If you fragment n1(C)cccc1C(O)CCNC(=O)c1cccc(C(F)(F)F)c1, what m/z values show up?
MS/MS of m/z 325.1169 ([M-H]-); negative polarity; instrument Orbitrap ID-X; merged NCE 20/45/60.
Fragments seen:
strong (>30%): 325.117 188.033 41.998
medium (5-30%): 122.061 244.060
weak (<5%): 145.026
